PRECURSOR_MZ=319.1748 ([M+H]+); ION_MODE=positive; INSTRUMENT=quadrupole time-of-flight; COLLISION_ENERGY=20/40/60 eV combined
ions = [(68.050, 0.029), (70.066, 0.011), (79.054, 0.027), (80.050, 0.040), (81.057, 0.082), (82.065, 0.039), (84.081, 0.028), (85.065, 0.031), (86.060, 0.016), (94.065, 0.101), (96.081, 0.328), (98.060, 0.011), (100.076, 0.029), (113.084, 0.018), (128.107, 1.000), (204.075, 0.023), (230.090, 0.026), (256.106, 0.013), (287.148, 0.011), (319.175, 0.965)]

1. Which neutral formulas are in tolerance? C14H21F3N4O (+2.4 ppm), C12H18N10O (+3.2 ppm), C13H26ClF3N2O (-3.3 ppm), C17H20F2N4 (+6.0 ppm), C7H18F4N10 (+7.3 ppm); 26 CHNOPSFCl formulas within 10 ppm
2. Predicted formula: C14H21F3N4O
3. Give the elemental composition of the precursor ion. C14H22F3N4O+
4. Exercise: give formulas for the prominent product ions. 128.107 C7H14NO+; 96.081 C6H10N+; 94.065 C6H8N+
5. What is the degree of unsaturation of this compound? 5
6. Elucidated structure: COC1CC(CN(C)c2nc(C)cc(C(F)(F)F)n2)N(C)C1
